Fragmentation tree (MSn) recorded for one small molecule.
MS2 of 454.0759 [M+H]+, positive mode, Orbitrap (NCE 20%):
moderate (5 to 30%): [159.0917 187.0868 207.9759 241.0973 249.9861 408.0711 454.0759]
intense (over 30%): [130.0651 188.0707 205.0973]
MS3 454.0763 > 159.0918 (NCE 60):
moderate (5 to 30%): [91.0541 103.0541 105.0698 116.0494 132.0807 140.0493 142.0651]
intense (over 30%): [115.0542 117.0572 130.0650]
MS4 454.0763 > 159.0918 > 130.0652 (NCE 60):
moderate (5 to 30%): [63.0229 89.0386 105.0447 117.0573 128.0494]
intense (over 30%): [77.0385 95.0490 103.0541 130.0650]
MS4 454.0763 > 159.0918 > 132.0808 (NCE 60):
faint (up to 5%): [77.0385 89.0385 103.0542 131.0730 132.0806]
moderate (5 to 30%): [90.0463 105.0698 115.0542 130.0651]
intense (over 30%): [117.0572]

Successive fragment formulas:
C22H21BrN3O3+ -(C12H10BrNO3)-> C10H11N2+ -(CH3N)-> C9H8N+
C22H21BrN3O3+ -(C12H10BrNO3)-> C10H11N2+ -(CHN)-> C9H10N+
FORMULA: C22H20BrN3O3
SMILES: O=C(CCn1ccc2ccc(Br)cc21)NC(Cc1c[nH]c2ccccc12)C(=O)O
